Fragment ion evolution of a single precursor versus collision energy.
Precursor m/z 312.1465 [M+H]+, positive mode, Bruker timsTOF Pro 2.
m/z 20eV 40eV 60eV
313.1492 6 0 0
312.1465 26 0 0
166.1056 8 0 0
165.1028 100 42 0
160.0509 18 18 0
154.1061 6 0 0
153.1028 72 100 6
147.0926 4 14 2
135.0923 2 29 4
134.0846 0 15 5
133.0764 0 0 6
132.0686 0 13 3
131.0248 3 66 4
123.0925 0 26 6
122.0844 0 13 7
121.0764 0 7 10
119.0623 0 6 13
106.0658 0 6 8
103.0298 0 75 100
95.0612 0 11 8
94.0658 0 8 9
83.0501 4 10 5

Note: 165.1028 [C9H13N2O+] is the top peak at low CE, replaced by 103.0298 [C6H3N2+] once the energy is high.
What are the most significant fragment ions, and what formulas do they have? 165.1028 C9H13N2O+, 160.0509 C8H6N3O+, 153.1028 C8H13N2O+, 147.0926 C9H11N2+, 135.0923 C8H11N2+, 134.0846 C8H10N2+, 132.0686 C8H8N2+, 131.0248 C7H3N2O+
What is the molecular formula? C16H17N5O2
Which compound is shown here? 5-cyano-N-{[(2R,3S)-2-(1-methyl-1H-pyrazol-5-yl)oxolan-3-yl]methyl}pyridine-2-carboxamide
Structural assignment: Cn1nccc1C1OCCC1CNC(=O)c1ccc(C#N)cn1
